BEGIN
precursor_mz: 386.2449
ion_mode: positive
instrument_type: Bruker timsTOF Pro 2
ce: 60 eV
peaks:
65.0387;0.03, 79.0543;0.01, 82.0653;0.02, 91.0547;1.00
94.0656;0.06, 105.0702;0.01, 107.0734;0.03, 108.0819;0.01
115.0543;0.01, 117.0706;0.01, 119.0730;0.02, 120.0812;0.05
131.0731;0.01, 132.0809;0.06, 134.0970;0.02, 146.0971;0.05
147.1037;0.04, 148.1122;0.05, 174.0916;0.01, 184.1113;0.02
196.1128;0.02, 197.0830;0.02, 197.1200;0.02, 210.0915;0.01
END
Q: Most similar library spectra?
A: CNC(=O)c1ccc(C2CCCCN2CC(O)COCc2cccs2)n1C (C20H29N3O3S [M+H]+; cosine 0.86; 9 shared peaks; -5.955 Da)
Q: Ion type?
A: [M+H]+
Q: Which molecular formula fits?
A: C22H31N3O3
Q: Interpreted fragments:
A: 148.1122 C10H14N+; 146.0971 C10H12N+; 132.0809 C9H10N+; 94.0656 C6H8N+; 91.0547 C7H7+
Q: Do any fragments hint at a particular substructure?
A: 91.0547 = benzyl/tropylium
Q: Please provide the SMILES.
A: CNC(=O)c1ccc(C2CCCCN2CC(O)COCc2ccccc2)n1C
